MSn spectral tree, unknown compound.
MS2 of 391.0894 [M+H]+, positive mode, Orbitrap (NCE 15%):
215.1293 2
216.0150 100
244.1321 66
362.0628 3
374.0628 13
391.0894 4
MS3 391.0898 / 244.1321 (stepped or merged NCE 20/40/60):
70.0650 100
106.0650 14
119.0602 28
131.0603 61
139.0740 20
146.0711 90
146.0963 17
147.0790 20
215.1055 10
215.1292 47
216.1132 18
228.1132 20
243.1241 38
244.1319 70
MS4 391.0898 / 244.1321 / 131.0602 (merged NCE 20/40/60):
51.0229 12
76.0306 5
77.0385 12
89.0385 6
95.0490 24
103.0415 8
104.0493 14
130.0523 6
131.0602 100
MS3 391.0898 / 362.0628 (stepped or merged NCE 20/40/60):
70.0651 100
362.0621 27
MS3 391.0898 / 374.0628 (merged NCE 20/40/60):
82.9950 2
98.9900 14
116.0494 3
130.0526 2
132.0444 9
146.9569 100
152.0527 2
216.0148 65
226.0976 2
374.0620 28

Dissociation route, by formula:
C17H19N4O3S2+, minus CH3N gives C16H16N3O3S2+
C17H19N4O3S2+, minus H3N gives C17H16N3O3S2+
Question: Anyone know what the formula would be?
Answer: C17H18N4O3S2
Question: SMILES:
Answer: NCc1ccc(-c2noc(C3CCCN3S(=O)(=O)c3cccs3)n2)cc1
